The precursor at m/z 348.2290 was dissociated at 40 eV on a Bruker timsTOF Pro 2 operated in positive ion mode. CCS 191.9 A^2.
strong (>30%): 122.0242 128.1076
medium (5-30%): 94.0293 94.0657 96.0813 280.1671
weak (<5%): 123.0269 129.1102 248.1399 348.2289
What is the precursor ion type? [M+H]+. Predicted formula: C19H29N3O3. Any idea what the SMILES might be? C(=O)(c1ccc(OC2CCCC2)nc1)N(C)CC1CC(OC)CN1C.
